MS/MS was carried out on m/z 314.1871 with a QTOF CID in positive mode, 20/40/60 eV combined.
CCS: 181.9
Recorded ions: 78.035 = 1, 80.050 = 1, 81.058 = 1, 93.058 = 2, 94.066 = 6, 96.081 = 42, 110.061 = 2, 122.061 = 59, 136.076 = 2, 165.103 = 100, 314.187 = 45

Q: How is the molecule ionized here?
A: [M+H]+
Q: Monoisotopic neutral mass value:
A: 313.1790
Q: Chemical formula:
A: C18H23N3O2
Q: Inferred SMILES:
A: CCc1ccc(NC(=O)CN2CCC(c3ncco3)CC2)cc1
Q: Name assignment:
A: N-(4-ethylphenyl)-2-[4-(1,3-oxazol-2-yl)piperidin-1-yl]acetamide
